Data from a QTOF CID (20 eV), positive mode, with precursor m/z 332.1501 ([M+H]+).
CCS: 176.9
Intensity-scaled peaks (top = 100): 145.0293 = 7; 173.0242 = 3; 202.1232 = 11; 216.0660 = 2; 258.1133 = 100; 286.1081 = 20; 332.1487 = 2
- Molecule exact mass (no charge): 331.1420
- State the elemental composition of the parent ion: C18H22NO5+
- Which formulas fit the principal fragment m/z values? 286.1081 C16H16NO4+; 258.1133 C15H16NO3+; 202.1232 C13H16NO+; 173.0242 C10H5O3+; 145.0293 C9H5O2+
- Any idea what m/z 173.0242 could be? C10H5O3+
- From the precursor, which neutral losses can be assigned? C2H6O (ethanol) to 286.1081
- Which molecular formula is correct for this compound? C18H21NO5
- Number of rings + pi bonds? 9
- Which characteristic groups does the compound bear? ester; amide; benzene ring
- Putative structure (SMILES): CCCN(C(=O)c1cc2ccccc2c(=O)o1)C(C)C(=O)OCC
